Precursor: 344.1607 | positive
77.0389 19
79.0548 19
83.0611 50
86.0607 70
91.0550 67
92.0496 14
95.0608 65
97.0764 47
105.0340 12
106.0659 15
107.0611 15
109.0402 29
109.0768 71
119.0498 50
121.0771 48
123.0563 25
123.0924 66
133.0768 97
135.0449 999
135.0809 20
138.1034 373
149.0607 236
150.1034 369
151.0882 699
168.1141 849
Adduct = [M+H]+
Candidate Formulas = C18H21N3O4 (+0.6 ppm), C15H22FN3O5 (-2.7 ppm), C11H18FN9O3 (+5.1 ppm), C15H25N3O4S (-9.2 ppm); 52 CHNOPSFCl formulas within 10 ppm
Formula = C18H21N3O4
Fragments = 168.1141 C8H14N3O+; 151.0882 C8H11N2O+; 150.1034 C8H12N3+; 149.0607 C9H9O2+; 138.1034 C7H12N3+; 135.0449 C8H7O2+; 133.0768 C8H9N2+; 109.0768 C6H9N2+
Diagnostic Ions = 91.0550 = benzyl/tropylium
Name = 3-(1,3-dioxaindan-4-yl)-N-[(2S,3S)-2-(1-methyl-1H-pyrazol-5-yl)oxolan-3-yl]propanamide
Smiles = C(=O)(CCc1cccc2c1OCO2)NC1CCOC1c1ccnn1C
Instrument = Bruker timsTOF Pro 2
Collision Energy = 40 eV
Ccs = 174.5
